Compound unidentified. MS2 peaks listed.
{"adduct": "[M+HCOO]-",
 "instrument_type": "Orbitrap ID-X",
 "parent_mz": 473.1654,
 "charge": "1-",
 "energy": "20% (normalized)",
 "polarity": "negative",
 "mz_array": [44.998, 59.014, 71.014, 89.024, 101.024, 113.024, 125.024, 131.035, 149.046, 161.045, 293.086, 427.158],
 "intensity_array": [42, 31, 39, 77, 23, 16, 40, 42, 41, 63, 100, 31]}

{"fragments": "161.045 C6H9O5-, 149.046 C5H9O5-, 131.035 C5H7O4-, 89.024 C3H5O3-, 44.998 CHO2-", "diagnostic_ions": "113.024 = hexuronic-acid or hexose ring fragment, 59.014 = acetate or sugar cross-ring ion", "formula": "C20H28O10", "rdbe": "7", "class": "Lipids and lipid-like molecules > Fatty Acyls > Fatty acyl glycosides", "np_class": "Shikimates and Phenylpropanoids > Phenylpropanoids (C6-C3)", "groups": "alcohol, glycoside, benzene ring", "smiles": "OCC1OC(OCC2OC(OCC=Cc3ccccc3)C(O)C(O)C2O)C(O)C1O", "name": "Rosarin", "main_family": "Crassulaceae"}
